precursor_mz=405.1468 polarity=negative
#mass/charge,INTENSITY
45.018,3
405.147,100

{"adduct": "[M-H]-", "candidate_formulas": "C24H18N6O (-0.3 ppm), C26H21F3O (-0.9 ppm), C12H27FN4O8S (+1.8 ppm); 79 CHNOPSFCl formulas within 5 ppm", "formula": "C24H18N6O", "precursor_ion": "C24H17N6O-", "instrument": "Orbitrap ID-X", "collision_energy": "NCE 20"}
